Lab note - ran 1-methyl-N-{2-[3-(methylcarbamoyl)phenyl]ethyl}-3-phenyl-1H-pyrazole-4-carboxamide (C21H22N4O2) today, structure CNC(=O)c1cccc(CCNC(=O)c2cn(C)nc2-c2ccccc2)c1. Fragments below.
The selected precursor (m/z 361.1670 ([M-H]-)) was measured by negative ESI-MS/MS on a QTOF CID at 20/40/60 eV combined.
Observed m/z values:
Strong (over 30%)	361.169
Medium (5 to 30%)	146.060 / 148.077 / 157.076 / 174.057 / 185.071 / 200.084 / 203.082
Weak (up to 5%)	160.077
CCS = 190.0
